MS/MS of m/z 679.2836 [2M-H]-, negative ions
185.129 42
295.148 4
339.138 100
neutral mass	340.1457
formula	C16H24N2O4S
groups	carboxylic acid, tertiary amine, sulfonamide, benzene ring, piperazine
smiles	CCCC(C(=O)O)N1CCN(S(=O)(=O)Cc2ccccc2)CC1
instrument	Bruker timsTOF Pro 2
collision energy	20/40/60 eV combined
ccs	252.8
